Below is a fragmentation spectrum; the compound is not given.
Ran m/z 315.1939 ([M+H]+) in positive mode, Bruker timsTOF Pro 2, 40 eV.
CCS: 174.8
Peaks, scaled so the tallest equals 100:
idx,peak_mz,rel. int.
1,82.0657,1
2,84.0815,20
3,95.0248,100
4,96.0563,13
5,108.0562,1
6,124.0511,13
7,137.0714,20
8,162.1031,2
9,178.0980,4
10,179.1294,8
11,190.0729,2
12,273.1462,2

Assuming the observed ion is [M+H]+, M is 315.1939 - 1.0073 = 314.1866 Da.
Accurate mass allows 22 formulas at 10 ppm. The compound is C16H22N6O (+3.5 ppm, 9 rings plus double bonds).
Major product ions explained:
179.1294 C9H15N4+, loss of C7H8N2O
178.0980 C9H12N3O+, loss of C7H11N3
137.0714 C7H9N2O+, loss of C9H14N4
124.0511 C5H6N3O+, loss of C11H17N3
96.0563 C4H6N3+, loss of C12H17N3O
95.0248 C4H3N2O+, loss of C12H20N4
84.0815 C5H10N+, loss of C11H13N5O; tetrahydropyridinium (piperidine type)
Everything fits CC(C)n1nccc1C(=O)N1CCC(Nc2cccnn2)CC1, a C16H22N6O molecule.
